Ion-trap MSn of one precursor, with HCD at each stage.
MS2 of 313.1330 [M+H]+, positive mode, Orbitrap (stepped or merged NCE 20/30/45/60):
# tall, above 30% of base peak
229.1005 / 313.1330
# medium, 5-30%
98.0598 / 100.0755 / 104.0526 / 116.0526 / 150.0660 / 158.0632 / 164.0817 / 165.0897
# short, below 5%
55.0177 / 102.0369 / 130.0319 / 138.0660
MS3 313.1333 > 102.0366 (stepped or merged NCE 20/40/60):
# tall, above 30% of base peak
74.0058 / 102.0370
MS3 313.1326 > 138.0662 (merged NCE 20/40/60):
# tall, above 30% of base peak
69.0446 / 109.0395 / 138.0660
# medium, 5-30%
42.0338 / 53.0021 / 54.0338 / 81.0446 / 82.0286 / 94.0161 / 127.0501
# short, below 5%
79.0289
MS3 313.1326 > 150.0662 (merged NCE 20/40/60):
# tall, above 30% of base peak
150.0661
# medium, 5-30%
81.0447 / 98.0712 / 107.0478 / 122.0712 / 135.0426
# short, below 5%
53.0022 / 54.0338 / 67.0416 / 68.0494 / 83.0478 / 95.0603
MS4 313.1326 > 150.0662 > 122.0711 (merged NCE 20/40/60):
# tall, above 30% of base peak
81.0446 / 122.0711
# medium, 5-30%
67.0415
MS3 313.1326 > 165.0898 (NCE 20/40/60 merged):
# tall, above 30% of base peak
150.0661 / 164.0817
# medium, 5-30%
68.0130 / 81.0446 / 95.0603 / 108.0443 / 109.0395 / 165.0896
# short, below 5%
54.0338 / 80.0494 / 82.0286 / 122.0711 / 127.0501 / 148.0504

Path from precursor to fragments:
C13H21N4O3S+ -(C9H13N3O3)-> C4H8NS+
C13H21N4O3S+ -(C7H13NO2S)-> C6H8N3O+
C13H21N4O3S+ -(C6H13NO2S)-> C7H8N3O+ -(CO)-> C6H8N3+
C13H21N4O3S+ -(C5H10NO2S)-> C8H11N3O+
{"formula": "C13H20N4O3S", "smiles": "Cc1nnc(CN2CCOC(C(=O)N3CCSCC3)C2)o1"}
